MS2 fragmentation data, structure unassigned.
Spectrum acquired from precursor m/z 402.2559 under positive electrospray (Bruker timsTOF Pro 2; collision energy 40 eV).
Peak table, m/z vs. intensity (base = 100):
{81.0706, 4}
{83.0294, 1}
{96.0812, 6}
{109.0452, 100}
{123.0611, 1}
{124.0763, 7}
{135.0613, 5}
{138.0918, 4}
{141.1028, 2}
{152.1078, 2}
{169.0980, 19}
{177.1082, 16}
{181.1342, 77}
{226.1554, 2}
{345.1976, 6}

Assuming [M+H]+, what neutral mass results? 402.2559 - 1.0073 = 401.2486 Da.
Only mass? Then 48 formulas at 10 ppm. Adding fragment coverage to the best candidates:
C16H32FN9S +0.2 ppm, 60%
C20H33F2N3O3 -0.9 ppm, 98%
C23H32FN3O2 +1.9 ppm, 98%
C16H29F2N9O +5.8 ppm, 93%
C20H36FN3O2S -6.5 ppm, 98%
Spectrum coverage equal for C23H32FN3O2 and C20H33F2N3O3. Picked C23H32FN3O2, +1.9 ppm, RDBE 9.
Can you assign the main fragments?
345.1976 C20H26FN2O2+, loss of C3H7N
177.1082 C12H14F+, loss of C11H19N3O2
169.0980 C8H13N2O2+, loss of C15H20FN
135.0613 C9H8F+, loss of C14H25N3O2
109.0452 C7H6F+, loss of C16H27N3O2; fluorobenzyl
96.0812 C6H10N+, loss of C17H23FN2O2
81.0706 C6H9+, loss of C17H24FN3O2
Parts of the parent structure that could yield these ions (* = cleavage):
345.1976 *C(=O)C1CCN(CC(=O)NC(c2ccc(F)cc2)C2CCCC2)CC1
177.1082 *C(c1ccc(F)cc1)C1CCCC1
109.0452 *C(*)c1ccc(F)cc1
81.0706 *C(*)C1CCCC1
Our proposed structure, O=C(CN1CCC(C(=O)NC2CC2)CC1)NC(c1ccc(F)cc1)C1CCCC1, matches the formula C23H32FN3O2.
Remember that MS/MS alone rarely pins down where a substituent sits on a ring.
